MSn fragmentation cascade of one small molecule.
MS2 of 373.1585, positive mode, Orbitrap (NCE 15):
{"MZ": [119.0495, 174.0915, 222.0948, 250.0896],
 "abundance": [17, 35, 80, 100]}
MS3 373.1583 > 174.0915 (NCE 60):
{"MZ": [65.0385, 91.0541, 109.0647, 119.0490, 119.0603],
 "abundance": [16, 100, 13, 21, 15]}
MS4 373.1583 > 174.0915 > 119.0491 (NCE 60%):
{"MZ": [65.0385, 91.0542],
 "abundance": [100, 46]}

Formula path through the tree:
C20H25N2O3S+ -(C9H13NO2S)-> C11H12NO+ -(C3H5N)-> C8H7O+
- What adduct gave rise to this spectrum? [M+H]+
- Formula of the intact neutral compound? C20H24N2O3S
- What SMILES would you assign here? c1(OC)ccc(NC(=O)C(CCSC)NC(=O)c2ccc(C)cc2)cc1
